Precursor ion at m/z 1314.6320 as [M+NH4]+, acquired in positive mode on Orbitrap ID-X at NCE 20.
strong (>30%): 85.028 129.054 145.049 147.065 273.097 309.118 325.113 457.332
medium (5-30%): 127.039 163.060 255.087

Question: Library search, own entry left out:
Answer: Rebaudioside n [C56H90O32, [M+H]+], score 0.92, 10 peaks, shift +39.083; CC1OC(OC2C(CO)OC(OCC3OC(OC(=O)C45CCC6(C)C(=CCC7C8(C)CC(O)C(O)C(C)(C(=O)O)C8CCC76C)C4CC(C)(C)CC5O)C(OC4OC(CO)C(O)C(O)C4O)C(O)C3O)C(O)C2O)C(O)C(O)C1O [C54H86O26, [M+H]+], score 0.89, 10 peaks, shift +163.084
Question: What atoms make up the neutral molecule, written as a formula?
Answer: C60H96O30
Question: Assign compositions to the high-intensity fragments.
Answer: 309.118 C12H21O9+; 147.065 C6H11O4+; 145.049 C6H9O4+; 129.054 C6H9O3+; 85.028 C4H5O2+
Question: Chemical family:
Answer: Lipids and lipid-like molecules > Prenol lipids > Terpene glycosides
Question: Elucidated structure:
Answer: CC1OC(OC2C(CO)OC(OCC3OC(OC(=O)C45CCC(C)(C)CC4C4=CCC6C7(C)CC(O)C(OC8OC(CO)C(O)C(O)C8O)C(C)(C(=O)O)C7CCC6(C)C4(C)CC5)C(OC4OC(CO)C(O)C(O)C4O)C(O)C3O)C(O)C2O)C(O)C(O)C1O
